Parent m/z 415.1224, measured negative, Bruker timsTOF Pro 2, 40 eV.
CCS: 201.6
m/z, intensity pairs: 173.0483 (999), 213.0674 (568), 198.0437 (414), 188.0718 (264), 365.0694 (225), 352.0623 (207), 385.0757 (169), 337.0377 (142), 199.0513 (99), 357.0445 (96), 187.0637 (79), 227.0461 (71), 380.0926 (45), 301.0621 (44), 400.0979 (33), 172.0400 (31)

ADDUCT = [M-H]-
NEUTRAL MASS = 416.1303
CANDIDATE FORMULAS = C22H22ClFN2O3 (-1.5 ppm), C16H25N4O5PS (+3.2 ppm), C21H17ClN8 (+7.7 ppm), C22H22ClF5 (-8.0 ppm), C15H25ClN8S2 (-8.5 ppm); 203 CHNOPSFCl formulas within 10 ppm
FORMULA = C22H22ClFN2O3
SMILES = COc1cccc2c(=O)c(C)c(C(=O)NC(c3ccc(Cl)cc3F)C(C)C)[nH]c12
